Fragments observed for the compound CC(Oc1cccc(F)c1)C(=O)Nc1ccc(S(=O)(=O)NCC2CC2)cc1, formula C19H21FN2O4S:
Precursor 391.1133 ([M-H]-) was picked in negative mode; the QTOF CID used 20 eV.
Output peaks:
S [30-100%]: 391.114 [C19H20FN2O4S-]; 319.092 [C16H16FN2O2S-]; 226.055 [C10H12NO3S-] | M [5-30%]: 279.081 [C13H15N2O3S-]; 111.025 [C6H4FO-] | W [0-5%]: 225.070 [C10H13N2O2S-]
CCS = 206.4
